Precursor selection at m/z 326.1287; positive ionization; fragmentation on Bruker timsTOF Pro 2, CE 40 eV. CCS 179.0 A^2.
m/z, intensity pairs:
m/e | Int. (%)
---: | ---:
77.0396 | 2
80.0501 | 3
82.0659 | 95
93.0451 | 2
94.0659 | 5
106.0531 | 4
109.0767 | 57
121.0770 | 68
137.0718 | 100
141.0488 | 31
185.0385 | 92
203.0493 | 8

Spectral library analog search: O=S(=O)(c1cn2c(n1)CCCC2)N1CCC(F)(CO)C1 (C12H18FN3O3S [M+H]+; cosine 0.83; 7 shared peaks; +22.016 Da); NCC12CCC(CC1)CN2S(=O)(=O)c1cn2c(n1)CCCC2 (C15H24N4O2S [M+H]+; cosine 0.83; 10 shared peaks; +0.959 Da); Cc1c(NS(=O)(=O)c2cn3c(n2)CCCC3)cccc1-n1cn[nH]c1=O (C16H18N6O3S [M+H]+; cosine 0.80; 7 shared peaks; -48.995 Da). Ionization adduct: [M+H]+. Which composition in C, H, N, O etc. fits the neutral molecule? C13H19N5O3S. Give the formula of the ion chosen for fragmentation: C13H20N5O3S+. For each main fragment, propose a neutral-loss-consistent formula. 185.0385 C7H9N2O2S+; 141.0488 C6H9N2S+; 121.0770 C7H9N2+; 109.0767 C6H9N2+; 106.0531 C6H6N2+. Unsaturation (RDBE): 7. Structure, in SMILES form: N(c1noc(C(C)(C)C)n1)S(=O)(=O)c1cn2c(n1)CCCC2.
